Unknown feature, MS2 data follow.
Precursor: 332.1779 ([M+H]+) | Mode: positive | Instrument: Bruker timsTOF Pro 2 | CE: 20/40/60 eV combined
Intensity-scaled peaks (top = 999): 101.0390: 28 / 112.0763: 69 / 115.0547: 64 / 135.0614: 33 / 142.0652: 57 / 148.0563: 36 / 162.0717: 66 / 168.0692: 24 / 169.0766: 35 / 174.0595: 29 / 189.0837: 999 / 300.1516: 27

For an [M+H]+ ion, the uncharged species has mass 332.1779 - 1.0073 = 331.1706 Da.
Within 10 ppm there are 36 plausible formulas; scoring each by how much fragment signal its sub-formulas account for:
C15H23F2N3O3 -0.4 ppm, 77%
C19H26NO2P +1.5 ppm, 87%
C18H22FN3O2 +3.1 ppm, 100%
C8H20F3N9O2 +4.3 ppm, 26%
C11H19F2N9O +7.7 ppm, 98%
Result: C18H22FN3O2 explains the most MS/MS signal at +3.1 ppm, RDBE 9.
Sub-formulas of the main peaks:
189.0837 C11H10FN2+, loss of C7H13NO2
162.0717 C10H9FN+, loss of C8H14N2O2
148.0563 C9H7FN+, loss of C9H16N2O2
112.0763 C6H10NO+, loss of C12H13FN2O
Structure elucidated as COCC1(CC(=O)NC(C)c2ccc(-n3cccn3)c(F)c2)CC1; its formula is C18H22FN3O2.
